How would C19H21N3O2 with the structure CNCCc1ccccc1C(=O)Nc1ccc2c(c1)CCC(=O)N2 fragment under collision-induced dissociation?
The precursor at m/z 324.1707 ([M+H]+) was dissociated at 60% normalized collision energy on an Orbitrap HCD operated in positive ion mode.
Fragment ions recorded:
{293.129, 0.06} [C18H17N2O2+] {275.118, 0.07} [C18H15N2O+] {175.087, 0.06} [C10H11N2O+] {163.087, 0.04} [C9H11N2O+] {162.092, 0.06} [C10H12NO+] {161.071, 0.13} [C9H9N2O+] {144.081, 0.30} [C10H10N+] {133.076, 0.04} [C8H9N2+] {133.065, 0.03} [C9H9O+] {131.049, 1.00} [C9H7O+] {119.049, 0.04} [C8H7O+] {105.070, 0.34} [C8H9+] {103.054, 0.80} [C8H7+] {95.049, 0.04} {91.054, 0.03} [C7H7+] {44.049, 0.09} [C2H6N+].
